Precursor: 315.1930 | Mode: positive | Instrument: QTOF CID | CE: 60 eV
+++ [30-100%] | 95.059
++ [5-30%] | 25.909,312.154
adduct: [M+H]+
formula: C16H22N6O
smiles: Cn1cc(CC(=O)N2CCCC2Cn2cc(C3CC3)nn2)cn1
